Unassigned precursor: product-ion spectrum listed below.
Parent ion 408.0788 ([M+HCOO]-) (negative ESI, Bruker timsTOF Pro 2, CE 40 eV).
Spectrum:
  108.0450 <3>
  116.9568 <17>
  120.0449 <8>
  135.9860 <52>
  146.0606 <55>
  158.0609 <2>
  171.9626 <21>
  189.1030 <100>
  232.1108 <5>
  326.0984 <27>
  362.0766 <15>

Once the [M+HCOO]- adduct is accounted for, M = 408.0788 - 44.9982 = 363.0806 Da.
116 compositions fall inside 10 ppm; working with C17H18ClN3O2S (-0.6 ppm; RDBE 10).
Fragments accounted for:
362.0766 C17H17ClN3O2S-, loss of formic acid from the adduct (CH2O2)
326.0984 C17H16N3O2S-, loss of CH3ClO2
189.1030 C11H13N2O-, loss of C7H6ClNO3S
171.9626 C6H3ClNOS-, loss of C12H16N2O3
146.0606 C9H8NO-, loss of C9H11ClN2O3S
135.9860 C6H2NOS-, loss of C12H17ClN2O3
116.9568 C4H2ClS-, loss of C14H17N3O4
Which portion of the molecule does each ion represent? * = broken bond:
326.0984 *c1ccc(CNC(=O)N2CC3CC(C2)c2cccc(=O)n2C3)s1
189.1030 *N1CC2CC(C1)c1cccc(=O)n1C2
171.9626 *C(=O)NCc1ccc(Cl)s1
146.0606 *C1CC(*)c2cccc(=O)n2C1
Solution: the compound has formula C17H18ClN3O2S and SMILES O=C(NCc1ccc(Cl)s1)N1CC2CC(C1)c1cccc(=O)n1C2.
